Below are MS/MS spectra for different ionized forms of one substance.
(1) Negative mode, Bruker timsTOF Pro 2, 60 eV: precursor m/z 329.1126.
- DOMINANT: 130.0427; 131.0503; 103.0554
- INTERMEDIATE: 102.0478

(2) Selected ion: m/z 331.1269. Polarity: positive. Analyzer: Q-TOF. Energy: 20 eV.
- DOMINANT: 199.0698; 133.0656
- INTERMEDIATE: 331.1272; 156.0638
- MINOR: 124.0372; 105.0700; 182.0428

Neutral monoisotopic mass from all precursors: 330.1199 from 329.1126 as [M-H]-, 330.1196 from 331.1269 as [M+H]+.
1. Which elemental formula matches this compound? C15H17F3N2O3
2. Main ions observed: from the [M-H]- precursor, 131.0503 C9H7O-; 130.0427 C9H6O-; 103.0554 C8H7-; 102.0478 C8H6-
3. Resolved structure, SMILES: COC1(C(F)(F)F)CN(C(=O)NC2CCc3c(O)cccc32)C1
